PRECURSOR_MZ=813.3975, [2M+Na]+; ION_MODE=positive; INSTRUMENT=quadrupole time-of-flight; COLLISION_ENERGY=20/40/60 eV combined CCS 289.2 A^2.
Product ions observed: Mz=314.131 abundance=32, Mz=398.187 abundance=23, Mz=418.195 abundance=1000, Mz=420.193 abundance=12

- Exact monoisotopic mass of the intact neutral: 395.2043
- Which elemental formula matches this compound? C20H30FN3O2S
- Notes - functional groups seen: amide, piperidine, thiazole
- Write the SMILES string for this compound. CCc1nc(CC(=O)N2CCC(NC(=O)C3(CF)CCC3)C(C)(C)C2)cs1
